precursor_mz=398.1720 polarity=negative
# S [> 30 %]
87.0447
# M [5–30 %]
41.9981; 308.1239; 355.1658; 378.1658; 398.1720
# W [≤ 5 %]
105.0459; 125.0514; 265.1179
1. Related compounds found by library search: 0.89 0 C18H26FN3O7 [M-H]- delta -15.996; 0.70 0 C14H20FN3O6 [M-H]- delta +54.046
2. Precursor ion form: [M-H]-
3. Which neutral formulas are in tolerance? C13H29N5O7S (+1.3 ppm), C17H29F3NO4P (+1.6 ppm), C16H34ClN3O2S2 (+3.0 ppm), C18H26FN3O6 (-3.2 ppm); 43 CHNOPSFCl formulas within 5 ppm
4. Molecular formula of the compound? C18H26FN3O6
5. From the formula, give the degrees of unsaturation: 7
6. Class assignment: Pyrimidine nucleosides / Pyrimidine 2-deoxyribonucleosides
7. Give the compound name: Mericitabine
8. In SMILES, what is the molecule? CC(C)C(=O)OCC1OC(n2ccc(N)nc2=O)C(C)(F)C1OC(=O)C(C)C
9. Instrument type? Orbitrap ID-X
10. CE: stepped or merged NCE 15/20/60
